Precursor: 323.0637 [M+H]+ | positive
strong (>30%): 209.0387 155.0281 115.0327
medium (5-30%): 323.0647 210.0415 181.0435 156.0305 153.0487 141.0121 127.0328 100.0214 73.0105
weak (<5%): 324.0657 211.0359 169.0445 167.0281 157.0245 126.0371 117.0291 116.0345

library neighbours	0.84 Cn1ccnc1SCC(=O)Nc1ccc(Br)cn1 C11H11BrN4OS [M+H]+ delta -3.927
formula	C13H14N4O2S2
precursor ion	C13H15N4O2S2+
groups	amide; thiazole
smiles	c1(C)cnc(NC(=O)C2CC2C(=O)Nc2ncc(C)s2)s1
instrument	Bruker timsTOF Pro 2
collision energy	stepped 20/40/60 eV
ccs	174.0
